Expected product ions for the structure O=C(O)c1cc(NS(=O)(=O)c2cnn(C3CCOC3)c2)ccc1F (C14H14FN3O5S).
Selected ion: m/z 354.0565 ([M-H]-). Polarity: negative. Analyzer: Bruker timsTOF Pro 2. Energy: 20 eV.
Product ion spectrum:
240.0249 , 100
280.0563 , 11
310.0666 , 35
354.0560 , 88
Ion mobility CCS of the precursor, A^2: 179.1
